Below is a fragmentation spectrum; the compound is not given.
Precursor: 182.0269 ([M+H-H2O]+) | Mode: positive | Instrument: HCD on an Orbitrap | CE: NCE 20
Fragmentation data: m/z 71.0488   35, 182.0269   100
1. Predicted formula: C8H9NO3S
2. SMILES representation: O=C(O)c1csc(C2CCCO2)n1
